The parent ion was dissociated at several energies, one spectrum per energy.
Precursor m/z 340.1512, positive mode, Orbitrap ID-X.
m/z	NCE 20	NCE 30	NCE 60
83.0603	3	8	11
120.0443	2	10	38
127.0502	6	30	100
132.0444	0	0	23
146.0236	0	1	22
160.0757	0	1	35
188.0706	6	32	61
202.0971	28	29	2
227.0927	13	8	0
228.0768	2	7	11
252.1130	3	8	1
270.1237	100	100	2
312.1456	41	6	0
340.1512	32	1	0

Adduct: [M+H]+
Fragments: 270.1237 C15H16N3O2+; 228.0768 C12H10N3O2+; 202.0971 C11H12N3O+; 188.0706 C11H10NO2+; 160.0757 C10H10NO+; 146.0236 C8H4NO2+; 132.0444 C8H6NO+; 120.0443 C7H6NO+
Formula: C16H17N7O2
Smiles: Cn1ccnc1C(=O)c1cccc(NC(=O)CCCn2cnnn2)c1
